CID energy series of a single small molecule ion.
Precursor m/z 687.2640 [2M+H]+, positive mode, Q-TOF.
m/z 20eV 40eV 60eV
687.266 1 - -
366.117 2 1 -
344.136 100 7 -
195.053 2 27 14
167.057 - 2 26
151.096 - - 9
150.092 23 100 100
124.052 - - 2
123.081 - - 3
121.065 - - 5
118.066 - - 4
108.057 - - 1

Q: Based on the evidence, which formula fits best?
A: C16H17N5O4
Q: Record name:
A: 5-{5-[1-amino-2-(3-methoxyphenyl)ethyl]-1,2,4-oxadiazol-3-yl}-1-methyl-1,2,3,4-tetrahydropyrimidine-2,4-dione
Q: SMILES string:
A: COc1cccc(CC(N)c2nc(-c3cn(C)c(=O)[nH]c3=O)no2)c1
